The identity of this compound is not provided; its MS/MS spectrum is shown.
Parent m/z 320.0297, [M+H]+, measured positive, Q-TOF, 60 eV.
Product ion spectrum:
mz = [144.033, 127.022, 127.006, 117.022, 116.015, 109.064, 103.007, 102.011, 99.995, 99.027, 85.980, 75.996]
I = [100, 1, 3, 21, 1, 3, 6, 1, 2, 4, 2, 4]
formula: C11H14ClN3O2S2
smiles: Cc1cc(S(=O)(=O)Nc2c(Cl)c(C)nn2C)sc1C
name: N-(4-chloro-1,3-dimethyl-1H-pyrazol-5-yl)-4,5-dimethylthiophene-2-sulfonamide
